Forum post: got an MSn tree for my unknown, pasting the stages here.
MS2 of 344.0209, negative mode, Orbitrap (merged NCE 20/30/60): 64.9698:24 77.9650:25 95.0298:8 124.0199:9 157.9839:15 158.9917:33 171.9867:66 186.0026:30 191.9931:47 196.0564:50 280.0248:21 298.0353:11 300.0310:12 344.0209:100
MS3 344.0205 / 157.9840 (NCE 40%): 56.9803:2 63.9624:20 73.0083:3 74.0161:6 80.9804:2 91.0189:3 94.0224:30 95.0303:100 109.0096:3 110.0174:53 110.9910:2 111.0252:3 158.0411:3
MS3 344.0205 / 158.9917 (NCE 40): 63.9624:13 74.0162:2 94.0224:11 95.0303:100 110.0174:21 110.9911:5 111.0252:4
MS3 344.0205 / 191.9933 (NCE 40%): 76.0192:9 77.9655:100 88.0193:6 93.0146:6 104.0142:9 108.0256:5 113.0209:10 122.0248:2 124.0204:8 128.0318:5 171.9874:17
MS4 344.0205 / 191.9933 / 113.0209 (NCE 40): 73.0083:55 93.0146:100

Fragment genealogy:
C14H9F3NO4S-, minus C8H6F2NO2 gives C6H3FO2S-
C14H9F3NO4S-, minus C8H5F2NO2 gives C6H4FO2S-
C14H9F3NO4S-, minus C8H5FO2 gives C6H4F2NO2S-, minus HNO2S gives C6H3F2-
Q: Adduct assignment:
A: [M-H]-
Q: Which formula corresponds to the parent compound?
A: C14H10F3NO4S
Q: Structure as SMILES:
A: c1c(F)ccc(S(=O)(=O)NCc2cc(C(=O)O)ccc2F)c1F
